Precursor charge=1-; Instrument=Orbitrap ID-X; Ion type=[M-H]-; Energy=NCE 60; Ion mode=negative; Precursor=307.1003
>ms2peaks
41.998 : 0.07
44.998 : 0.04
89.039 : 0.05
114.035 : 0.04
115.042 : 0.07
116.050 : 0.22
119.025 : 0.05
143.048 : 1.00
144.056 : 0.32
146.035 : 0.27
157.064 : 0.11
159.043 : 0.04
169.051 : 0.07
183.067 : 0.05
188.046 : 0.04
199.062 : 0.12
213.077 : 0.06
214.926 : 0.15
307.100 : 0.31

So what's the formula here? C14H14F2N4O2
Hydrogen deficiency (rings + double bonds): 9
Structure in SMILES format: O=C(c1ccc(-c2ncn[nH]2)cc1)N1CCOC(C(F)F)C1
